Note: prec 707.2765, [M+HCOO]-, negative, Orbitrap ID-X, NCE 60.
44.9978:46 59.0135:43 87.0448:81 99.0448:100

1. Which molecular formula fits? C30H46O16
2. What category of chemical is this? Lipids and lipid-like molecules / Saccharolipids
3. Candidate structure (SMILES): CC=C(C)C(=O)OC1C(OC2(COC(=O)CC(C)C)OC(COC(=O)C(C)C)C(OC(C)=O)C2O)OC(COC(C)=O)C(O)C1O
